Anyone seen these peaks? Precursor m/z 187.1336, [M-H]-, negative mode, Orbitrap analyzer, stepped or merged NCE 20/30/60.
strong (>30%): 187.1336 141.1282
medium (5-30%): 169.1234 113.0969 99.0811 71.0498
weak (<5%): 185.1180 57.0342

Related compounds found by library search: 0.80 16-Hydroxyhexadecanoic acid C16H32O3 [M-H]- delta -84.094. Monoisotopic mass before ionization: 188.1412. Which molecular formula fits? C10H20O3. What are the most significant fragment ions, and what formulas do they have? 141.1282 C9H17O-; 99.0811 C6H11O-; 71.0498 C4H7O-. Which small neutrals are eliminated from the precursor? CH2O2 (formic acid (or H2O + CO)) to 141.1282. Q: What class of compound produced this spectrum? Fatty acids and conjugates. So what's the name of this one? 5-hydroxydecanoic acid. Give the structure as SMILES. CCCCCC(O)CCCC(=O)O.
